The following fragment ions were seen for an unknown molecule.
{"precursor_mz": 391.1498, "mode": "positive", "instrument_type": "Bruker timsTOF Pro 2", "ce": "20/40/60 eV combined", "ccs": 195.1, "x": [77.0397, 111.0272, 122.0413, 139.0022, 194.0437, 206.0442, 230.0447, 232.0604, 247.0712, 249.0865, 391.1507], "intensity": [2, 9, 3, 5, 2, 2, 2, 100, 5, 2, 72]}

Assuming [M+H]+, what neutral mass results? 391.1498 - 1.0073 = 390.1425 Da.
formula_candidates=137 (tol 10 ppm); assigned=C20H23FN2O3S; error=+3.0 ppm; rdbe=10
Can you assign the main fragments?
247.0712 C13H12FN2S+, loss of C7H12O3
232.0604 C13H11FNS+, loss of C7H13NO3
Substructure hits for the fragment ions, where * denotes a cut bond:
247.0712 *NC1CCCc2nc(-c3ccc(F)cc3)sc21
232.0604 *C1CCCc2nc(-c3ccc(F)cc3)sc21
The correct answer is 4-{[2-(4-fluorophenyl)-4,5,6,7-tetrahydro-1,3-benzothiazol-7-yl]carbamoyl}-3,3-dimethylbutanoic acid, C20H23FN2O3S, SMILES CC(C)(CC(=O)O)CC(=O)NC1CCCc2nc(-c3ccc(F)cc3)sc21.
The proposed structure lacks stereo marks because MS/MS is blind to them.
